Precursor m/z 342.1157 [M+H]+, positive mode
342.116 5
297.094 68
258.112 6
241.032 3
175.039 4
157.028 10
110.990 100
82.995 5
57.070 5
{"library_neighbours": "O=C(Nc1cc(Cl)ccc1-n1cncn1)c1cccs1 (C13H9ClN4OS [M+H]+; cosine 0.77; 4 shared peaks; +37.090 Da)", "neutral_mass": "341.1086", "formula": "C19H19NO3S", "precursor_ion": "C19H20NO3S+", "diagnostic_ions": "57.070 = butyl cation", "smiles": "CC(C)(C)c1ccc(C2NC(=O)C(O)=C2C(=O)c2cccs2)cc1", "name": "5-(4-tert-butylphenyl)-3-hydroxy-4-(2-thienylcarbonyl)-1,5-dihydro-2H-pyrrol-2-one", "instrument": "Orbitrap ID-X, MSn scans merged into one pseudo-MS2", "collision_energy": "merged NCE 15/20/40/60"}
